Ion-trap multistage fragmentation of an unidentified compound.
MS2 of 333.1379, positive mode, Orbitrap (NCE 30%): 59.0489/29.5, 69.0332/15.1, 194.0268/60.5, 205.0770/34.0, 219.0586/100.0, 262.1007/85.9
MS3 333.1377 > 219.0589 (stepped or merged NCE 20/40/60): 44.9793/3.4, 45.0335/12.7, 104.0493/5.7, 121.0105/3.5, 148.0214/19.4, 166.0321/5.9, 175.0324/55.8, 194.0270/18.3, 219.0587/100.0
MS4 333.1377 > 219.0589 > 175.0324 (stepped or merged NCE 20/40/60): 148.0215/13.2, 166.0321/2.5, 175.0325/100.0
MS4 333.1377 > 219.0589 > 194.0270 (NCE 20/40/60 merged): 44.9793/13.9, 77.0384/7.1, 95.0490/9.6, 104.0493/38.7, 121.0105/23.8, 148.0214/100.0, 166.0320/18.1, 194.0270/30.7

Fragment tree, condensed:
C16H21N4O2S+ -(C5H10N2O)-> C11H11N2OS+ -(C2H4O)-> C9H7N2S+
Question: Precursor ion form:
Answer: [M+H]+
Question: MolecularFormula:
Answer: C16H20N4O2S
Question: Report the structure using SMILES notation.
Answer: CCNC(=O)N1CCN(C(=O)c2nsc3ccc(C)cc23)CC1
